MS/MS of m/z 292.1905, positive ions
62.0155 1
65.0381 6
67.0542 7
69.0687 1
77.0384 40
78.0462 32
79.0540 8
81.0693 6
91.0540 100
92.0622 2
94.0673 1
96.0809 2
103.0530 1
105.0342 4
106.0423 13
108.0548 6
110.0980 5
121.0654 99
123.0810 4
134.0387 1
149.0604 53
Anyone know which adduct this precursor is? [M+H]+
Neutral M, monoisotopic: 291.1834
What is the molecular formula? C17H25NO3
Fragment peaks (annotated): 149.0604 C9H9O2+; 121.0654 C8H9O+; 91.0540 C7H7+
Marker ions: 77.0384 = phenyl
Identify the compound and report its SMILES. COc1ccc(C(=O)NCC2(O)CCCCCC2)c(C)c1
Which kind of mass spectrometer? Bruker timsTOF Pro 2
Collision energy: 60 eV
Collision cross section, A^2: 172.8
